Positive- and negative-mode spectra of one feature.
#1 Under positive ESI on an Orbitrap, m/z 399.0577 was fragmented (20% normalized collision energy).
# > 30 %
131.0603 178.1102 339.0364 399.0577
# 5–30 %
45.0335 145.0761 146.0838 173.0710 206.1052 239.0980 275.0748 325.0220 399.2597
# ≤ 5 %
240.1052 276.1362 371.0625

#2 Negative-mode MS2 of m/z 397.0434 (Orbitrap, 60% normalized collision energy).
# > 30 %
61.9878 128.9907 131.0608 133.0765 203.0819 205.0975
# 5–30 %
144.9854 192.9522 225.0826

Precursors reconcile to 398.0504 from 399.0577 as [M+H]+; 398.0507 from 397.0434 as [M-H]-.
{"formula": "C17H16ClFN2O4S", "fragments": "from the [M+H]+ precursor, 339.0364 C15H13ClFN2O2S+, 178.1102 C10H14N2O+, 146.0838 C9H10N2+, 131.0603 C8H7N2+, 45.0335 C2H5O+", "smiles": "COCC(=O)N1CCc2c(NS(=O)(=O)c3cc(F)ccc3Cl)cccc21"}
